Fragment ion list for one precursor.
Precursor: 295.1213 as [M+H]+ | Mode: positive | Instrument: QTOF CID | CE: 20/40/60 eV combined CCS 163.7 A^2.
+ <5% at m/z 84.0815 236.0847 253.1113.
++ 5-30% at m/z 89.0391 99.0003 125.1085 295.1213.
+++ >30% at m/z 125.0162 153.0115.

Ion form [M+H]+; neutral M computed as 295.1213 - 1.0073 = 294.1140.
Taking C15H19ClN2O2 from the 33 candidates at 10 ppm (+1.8 ppm error, RDBE 7).
Can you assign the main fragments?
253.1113 C13H18ClN2O+, loss of ketene (C2H2O)
153.0115 C8H6ClO+, loss of C7H14N2O
125.1085 C7H13N2+, loss of C8H7ClO2
125.0162 C7H6Cl+, loss of C8H14N2O2; chlorobenzyl
89.0391 C7H5+, loss of C8H15ClN2O2
Fragment-to-structure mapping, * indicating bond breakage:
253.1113 *NCC1CCN(C(=O)c2ccc(C)cc2Cl)C1
153.0115 *C(=O)c1ccc(C)cc1Cl
125.0162 *c1ccc(C)cc1Cl
89.0391 *c1ccc(C)cc1*
Note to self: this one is CC(=O)NCC1CCN(C(=O)c2ccc(C)cc2Cl)C1, C15H19ClN2O2.
